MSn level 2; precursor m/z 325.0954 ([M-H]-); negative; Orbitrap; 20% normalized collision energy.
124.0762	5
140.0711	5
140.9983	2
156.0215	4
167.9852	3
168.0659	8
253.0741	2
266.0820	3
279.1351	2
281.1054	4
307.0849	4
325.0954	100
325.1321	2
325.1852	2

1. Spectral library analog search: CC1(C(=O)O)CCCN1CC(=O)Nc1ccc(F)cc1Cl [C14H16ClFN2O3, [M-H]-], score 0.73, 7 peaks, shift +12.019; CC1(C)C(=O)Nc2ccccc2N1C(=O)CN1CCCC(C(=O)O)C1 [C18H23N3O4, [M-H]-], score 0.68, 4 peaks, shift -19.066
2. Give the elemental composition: C15H19ClN2O4
